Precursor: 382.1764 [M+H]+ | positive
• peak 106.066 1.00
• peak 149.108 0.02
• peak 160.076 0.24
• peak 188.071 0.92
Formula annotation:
C21H23N3O4
Which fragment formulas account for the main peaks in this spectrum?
188.071 C11H10NO2+, 160.076 C10H10NO+, 106.066 C7H8N+
Can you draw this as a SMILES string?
CC(OC(=O)c1cccc(N2CCCC2=O)c1)C(=O)NCCc1ccncc1
MS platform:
Bruker timsTOF Pro 2
Energy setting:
40 eV
Collision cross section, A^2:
183.3
